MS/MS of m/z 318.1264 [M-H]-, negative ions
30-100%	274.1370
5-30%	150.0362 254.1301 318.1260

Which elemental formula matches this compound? C16H18FN3O3. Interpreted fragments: 274.1370 C15H17FN3O-; 254.1301 C15H16N3O-; 150.0362 C8H5FNO-. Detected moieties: carboxylic acid, amide, benzene ring, pyrazole, aryl fluoride. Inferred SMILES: CC(C)c1cc(C(=O)Nc2ccc(CC(=O)O)c(F)c2)n(C)n1. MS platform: Bruker timsTOF Pro 2. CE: 20 eV. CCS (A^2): 182.1.
